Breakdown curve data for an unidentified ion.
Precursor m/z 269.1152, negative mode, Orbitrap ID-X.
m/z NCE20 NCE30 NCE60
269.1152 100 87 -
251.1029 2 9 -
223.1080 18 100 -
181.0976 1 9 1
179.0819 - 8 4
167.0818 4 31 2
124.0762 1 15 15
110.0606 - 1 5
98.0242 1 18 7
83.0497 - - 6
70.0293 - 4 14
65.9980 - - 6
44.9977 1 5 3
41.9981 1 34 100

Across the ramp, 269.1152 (C12H17N2O5-) is the base peak at the low end and 41.9981 (CNO-) at the high end.
ADDUCT	[M-H]-
FORMULA	C12H18N2O5
SMILES	Cc1noc(C(C)C)c1C(=O)NCC(C)(O)C(=O)O
